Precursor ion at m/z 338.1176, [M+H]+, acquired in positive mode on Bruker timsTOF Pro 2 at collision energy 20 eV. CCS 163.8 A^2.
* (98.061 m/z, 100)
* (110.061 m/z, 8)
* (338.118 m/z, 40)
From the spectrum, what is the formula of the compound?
C15H19N3O4S
Write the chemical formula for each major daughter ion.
110.061 C6H8NO+, 98.061 C5H8NO+
Mass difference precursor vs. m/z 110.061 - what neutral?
C9H12N2O3S
Structure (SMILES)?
Cc1noc(C)c1CNC(=O)NCc1ccc(S(C)(=O)=O)cc1
